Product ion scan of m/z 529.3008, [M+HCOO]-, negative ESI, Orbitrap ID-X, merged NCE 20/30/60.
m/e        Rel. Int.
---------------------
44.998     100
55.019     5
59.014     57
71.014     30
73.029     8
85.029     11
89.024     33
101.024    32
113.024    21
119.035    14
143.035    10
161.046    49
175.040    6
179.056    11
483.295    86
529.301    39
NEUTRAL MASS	484.3036
FORMULA	C26H44O8
NP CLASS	Terpenoids / Diterpenoids
GROUPS	alcohol, glycoside
SMILES	C=C1C(OC2OC(CO)C(O)C(O)C2O)CC2C(C)(C)C(O)CCC2(C)C1CCC(C)=CCO
REPORTED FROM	Acanthospermum hispidum
